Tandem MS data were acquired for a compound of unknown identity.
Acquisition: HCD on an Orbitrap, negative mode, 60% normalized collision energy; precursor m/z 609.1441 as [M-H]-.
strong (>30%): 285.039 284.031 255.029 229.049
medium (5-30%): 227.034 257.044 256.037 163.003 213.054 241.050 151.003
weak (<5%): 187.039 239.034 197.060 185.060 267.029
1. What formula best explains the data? C27H30O16
2. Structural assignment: O=c1c(OC2OC(COC3OC(CO)C(O)C(O)C3O)C(O)C(O)C2O)c(-c2ccc(O)cc2)oc2cc(O)cc(O)c12
3. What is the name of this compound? Kaempferol 3-O-gentiobioside
